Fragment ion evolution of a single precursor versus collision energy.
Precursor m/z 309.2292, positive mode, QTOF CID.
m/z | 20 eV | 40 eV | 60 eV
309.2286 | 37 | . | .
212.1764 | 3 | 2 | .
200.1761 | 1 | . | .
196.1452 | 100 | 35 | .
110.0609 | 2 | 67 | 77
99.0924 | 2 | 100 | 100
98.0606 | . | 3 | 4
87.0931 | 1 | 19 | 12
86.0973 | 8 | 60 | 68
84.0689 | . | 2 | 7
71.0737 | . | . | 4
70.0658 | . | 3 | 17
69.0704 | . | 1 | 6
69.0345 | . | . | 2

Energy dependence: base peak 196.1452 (C10H18N3O+) at low CE -> 99.0924 (C5H11N2+) at high CE.
ADDUCT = [M+H]+
FRAGMENTS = 196.1452 C10H18N3O+, 110.0609 C6H8NO+, 99.0924 C5H11N2+, 87.0931 C4H11N2+, 86.0973 C5H12N+, 70.0658 C4H8N+
FORMULA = C16H28N4O2
SMILES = Cc1nc(CN2CCN(C(=O)C(N)C(C)(C)C)CC2)oc1C
NAME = (2S)-2-amino-1-{4-[(4,5-dimethyl-1,3-oxazol-2-yl)methyl]piperazin-1-yl}-3,3-dimethylbutan-1-one
